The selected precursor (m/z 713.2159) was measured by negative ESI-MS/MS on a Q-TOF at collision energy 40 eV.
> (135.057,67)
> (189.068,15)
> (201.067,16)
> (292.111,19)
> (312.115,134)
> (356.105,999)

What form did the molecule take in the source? [2M-H]-
Predicted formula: C18H16FN3O4
Structure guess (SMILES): CN(C(=O)c1ccc(C(=O)O)nc1)C1CCN(c2ccccc2F)C1=O
